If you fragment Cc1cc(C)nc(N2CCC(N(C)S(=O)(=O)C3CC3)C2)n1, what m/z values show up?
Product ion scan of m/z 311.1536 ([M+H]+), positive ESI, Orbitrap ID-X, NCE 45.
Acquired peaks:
70.0649:5[C4H8N+] 124.0866:3[C6H10N3+] 125.0707:3 136.0867:18[C7H10N3+] 137.0945:26[C7H11N3+] 150.1022:4[C8H12N3+] 161.0945:5[C9H11N3+] 162.1024:7[C9H12N3+] 174.1024:6[C10H12N3+] 176.1180:100[C10H14N3+] 191.1290:3[C10H15N4+] 311.1536:10[C14H23N4O2S+]
